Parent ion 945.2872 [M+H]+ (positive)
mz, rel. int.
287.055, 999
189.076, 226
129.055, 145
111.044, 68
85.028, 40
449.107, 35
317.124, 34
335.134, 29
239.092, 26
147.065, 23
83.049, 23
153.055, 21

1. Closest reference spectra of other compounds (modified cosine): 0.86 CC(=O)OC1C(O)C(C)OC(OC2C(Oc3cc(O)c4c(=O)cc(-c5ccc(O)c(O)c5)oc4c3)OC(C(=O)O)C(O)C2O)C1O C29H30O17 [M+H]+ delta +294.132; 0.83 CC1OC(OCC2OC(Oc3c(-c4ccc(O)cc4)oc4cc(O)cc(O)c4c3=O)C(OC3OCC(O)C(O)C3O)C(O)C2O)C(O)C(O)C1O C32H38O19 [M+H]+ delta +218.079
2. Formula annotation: C41H52O25
3. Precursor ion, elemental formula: C41H53O25+
4. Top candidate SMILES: CC(=O)OC1C(C)OC(OC2C(Oc3c(-c4ccc(O)cc4)oc4cc(OC5OC(CO)C(O)C(O)C5O)cc(O)c4c3=O)OC(COC3OC(C)C(O)C(O)C3O)C(O)C2O)C(O)C1O
5. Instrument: Orbitrap ID-X
6. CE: NCE 20
